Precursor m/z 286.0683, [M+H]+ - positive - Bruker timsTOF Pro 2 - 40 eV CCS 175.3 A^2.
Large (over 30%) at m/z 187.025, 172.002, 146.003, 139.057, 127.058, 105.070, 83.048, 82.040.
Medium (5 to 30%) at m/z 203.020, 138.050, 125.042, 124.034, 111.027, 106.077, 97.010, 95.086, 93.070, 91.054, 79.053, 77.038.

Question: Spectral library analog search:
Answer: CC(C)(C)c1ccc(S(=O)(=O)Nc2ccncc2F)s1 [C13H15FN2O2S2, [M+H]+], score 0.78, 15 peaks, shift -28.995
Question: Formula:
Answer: C11H15N3O2S2
Question: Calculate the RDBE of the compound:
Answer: 6
Question: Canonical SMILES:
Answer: CC(C)(C)c1ccc(S(=O)(=O)Nc2cn[nH]c2)s1
Question: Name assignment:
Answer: 5-tert-butyl-N-(1H-pyrazol-4-yl)thiophene-2-sulfonamide
